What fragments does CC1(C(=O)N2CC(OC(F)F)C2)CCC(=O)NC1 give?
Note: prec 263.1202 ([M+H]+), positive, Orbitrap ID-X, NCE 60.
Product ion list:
41.0384=6 <C3H5+>
55.0176=100 <C3H3O+>
55.0540=4 <C4H7+>
56.0128=15 <C2H2NO+>
56.0492=13 <C3H6N+>
58.0648=5 <C3H8N+>
67.0538=5 <C5H7+>
69.0331=10 <C4H5O+>
69.0695=27 <C5H9+>
84.0804=19 <C5H10N+>
112.0752=32 <C6H10NO+>
